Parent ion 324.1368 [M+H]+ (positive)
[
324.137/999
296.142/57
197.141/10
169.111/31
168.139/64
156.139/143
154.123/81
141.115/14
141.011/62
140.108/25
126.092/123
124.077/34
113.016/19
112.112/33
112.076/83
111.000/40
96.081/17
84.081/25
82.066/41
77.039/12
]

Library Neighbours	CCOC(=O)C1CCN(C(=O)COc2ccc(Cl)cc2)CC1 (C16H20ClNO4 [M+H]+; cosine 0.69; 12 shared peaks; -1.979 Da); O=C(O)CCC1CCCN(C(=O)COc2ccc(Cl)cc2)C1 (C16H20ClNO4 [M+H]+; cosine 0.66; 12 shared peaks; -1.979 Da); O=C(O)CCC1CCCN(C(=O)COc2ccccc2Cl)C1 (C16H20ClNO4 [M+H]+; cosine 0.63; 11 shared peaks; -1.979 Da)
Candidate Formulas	C18H17F4N (-0.6 ppm), C17H22ClNO3 (+2.2 ppm), C12H22ClF4NO2 (+6.2 ppm), C11H22F4NO3P (+6.7 ppm), C13H26NO4PS (-7.7 ppm); 41 CHNOPSFCl formulas within 10 ppm
Formula	C17H22ClNO3
Neutral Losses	CO (carbon monoxide) to 296.142
Smiles	O=C(COc1ccc(Cl)cc1)N1CCC(C2CCOC2)CC1
Name	2-(4-chlorophenoxy)-1-[4-(oxolan-3-yl)piperidin-1-yl]ethan-1-one
Instrument	Bruker timsTOF Pro 2
Collision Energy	stepped 20/40/60 eV
Ccs	184.0
